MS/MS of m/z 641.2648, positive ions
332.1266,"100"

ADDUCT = [2M+Na]+
FORMULA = C16H20FNO4
INSTRUMENT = Bruker timsTOF Pro 2
COLLISION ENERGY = stepped 20/40/60 eV
CCS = 228.8
